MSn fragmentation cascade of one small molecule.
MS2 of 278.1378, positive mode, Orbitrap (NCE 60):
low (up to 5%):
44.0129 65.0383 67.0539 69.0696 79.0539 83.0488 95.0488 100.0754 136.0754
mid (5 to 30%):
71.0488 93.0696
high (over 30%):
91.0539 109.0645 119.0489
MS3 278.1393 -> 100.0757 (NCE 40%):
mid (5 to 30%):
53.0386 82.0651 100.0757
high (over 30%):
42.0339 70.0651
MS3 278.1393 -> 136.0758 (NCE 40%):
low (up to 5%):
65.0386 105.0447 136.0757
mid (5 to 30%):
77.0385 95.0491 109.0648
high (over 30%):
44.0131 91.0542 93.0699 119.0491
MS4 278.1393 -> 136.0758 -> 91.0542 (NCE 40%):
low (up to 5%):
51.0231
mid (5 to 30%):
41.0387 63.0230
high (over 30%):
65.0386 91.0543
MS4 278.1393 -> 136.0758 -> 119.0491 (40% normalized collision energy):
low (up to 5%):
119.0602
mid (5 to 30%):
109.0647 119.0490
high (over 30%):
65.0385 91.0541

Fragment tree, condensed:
C15H20NO4+ -(C10H10O3)-> C5H10NO+
C15H20NO4+ -(C7H10O3)-> C8H10NO+ -(CH3NO)-> C7H7+
C15H20NO4+ -(C7H10O3)-> C8H10NO+ -(H3N)-> C8H7O+
adduct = [M+H]+
formula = C15H19NO4
smiles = Cc1ccc(C(=O)NC2(CC(=O)O)CCOCC2)cc1
